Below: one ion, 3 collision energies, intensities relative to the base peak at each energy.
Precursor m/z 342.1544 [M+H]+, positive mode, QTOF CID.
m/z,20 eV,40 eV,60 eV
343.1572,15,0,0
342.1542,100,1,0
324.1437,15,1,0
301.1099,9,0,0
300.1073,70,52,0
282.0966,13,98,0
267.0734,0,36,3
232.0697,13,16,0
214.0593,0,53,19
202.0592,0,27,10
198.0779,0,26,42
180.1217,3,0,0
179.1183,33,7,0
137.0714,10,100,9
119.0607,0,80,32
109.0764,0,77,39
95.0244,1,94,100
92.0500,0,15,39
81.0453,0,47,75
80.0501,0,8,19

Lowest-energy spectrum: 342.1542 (C15H19F3N5O+) on top. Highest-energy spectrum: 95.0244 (C4H3N2O+) on top.
1. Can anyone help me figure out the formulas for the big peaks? 324.1437 C15H17F3N5+, 300.1073 C12H13F3N5O+, 282.0966 C12H11F3N5+, 232.0697 C9H9F3N3O+, 214.0593 C9H7F3N3+, 202.0592 C8H7F3N3+, 198.0779 C10H8N5+, 179.1183 C10H15N2O+
2. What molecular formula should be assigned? C15H18F3N5O
3. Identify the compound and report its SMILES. CC(C)n1nccc1C1OCCC1Nc1ccc(C(F)(F)F)nn1
